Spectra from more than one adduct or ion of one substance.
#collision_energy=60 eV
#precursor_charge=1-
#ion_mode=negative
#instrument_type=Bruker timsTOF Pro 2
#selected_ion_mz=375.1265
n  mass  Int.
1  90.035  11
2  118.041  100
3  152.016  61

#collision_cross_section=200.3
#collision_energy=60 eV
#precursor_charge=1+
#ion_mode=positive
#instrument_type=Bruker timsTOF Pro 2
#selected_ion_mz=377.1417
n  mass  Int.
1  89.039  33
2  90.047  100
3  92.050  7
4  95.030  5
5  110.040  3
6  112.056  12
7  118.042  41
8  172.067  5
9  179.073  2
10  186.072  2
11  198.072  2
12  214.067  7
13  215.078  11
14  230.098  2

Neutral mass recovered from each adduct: 376.1338 from 375.1265 as [M-H]-; 376.1344 from 377.1417 as [M+H]+.
formula	C21H17FN4O2
fragments	from the [M+H]+ precursor, 214.067 C13H9FNO+, 112.056 C6H7FN+, 95.030 C6H4F+, 92.050 C6H6N+, 89.039 C7H5+
name	4-[(1H-1,2,3-benzotriazol-1-yl)methyl]-N-(4-fluoro-2-methoxyphenyl)benzamide
smiles	COc1cc(F)ccc1NC(=O)c1ccc(Cn2nnc3ccccc32)cc1
